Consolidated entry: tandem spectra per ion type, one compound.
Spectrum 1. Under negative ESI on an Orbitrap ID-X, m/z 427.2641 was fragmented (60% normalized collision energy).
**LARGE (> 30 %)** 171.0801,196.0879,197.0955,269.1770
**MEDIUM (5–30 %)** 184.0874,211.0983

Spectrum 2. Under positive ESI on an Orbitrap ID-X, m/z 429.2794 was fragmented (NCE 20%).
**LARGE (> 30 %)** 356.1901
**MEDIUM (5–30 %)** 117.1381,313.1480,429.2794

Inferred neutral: 428.2714 from 427.2641 as [M-H]-, 428.2721 from 429.2794 as [M+H]+
{"formula": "C23H36N6S", "fragments": "from the [M+H]+ precursor, 356.1901 C19H26N5S+; 313.1480 C17H21N4S+; 117.1381 C6H17N2+", "name": "D-I03", "smiles": "CCN(CC)CCNC(=S)Nc1ccc2nc(N3CCN(CC)CC3)cc(C)c2c1"}
